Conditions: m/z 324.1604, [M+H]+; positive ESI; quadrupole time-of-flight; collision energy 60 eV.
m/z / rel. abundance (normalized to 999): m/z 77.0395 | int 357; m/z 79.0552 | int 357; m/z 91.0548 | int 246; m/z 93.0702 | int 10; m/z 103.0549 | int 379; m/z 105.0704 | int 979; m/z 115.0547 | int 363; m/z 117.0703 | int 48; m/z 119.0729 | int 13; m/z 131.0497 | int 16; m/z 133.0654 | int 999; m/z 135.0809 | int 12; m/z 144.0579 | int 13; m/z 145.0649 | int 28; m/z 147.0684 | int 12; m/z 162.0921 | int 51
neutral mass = 323.1521
precursor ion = C20H22NO3+
fragments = 133.0654 C9H9O+, 115.0547 C9H7+, 105.0704 C8H9+, 103.0549 C8H7+, 79.0552 C6H7+
diagnostic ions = 91.0548 = benzyl/tropylium; 77.0395 = phenyl
formula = C20H21NO3
rdbe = 11
groups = amide; benzene ring
smiles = Cc1ccc2c(c1)CN(C(=O)C1OCCc3ccccc31)CCO2
